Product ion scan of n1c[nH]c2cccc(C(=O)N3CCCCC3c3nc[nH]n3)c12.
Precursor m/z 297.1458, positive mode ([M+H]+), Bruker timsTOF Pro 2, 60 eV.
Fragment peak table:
above 30% of base peak:
90.0340; 117.0452; 145.0401
5-30%:
145.0519
below 5%:
84.0805
CCS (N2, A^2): 167.9
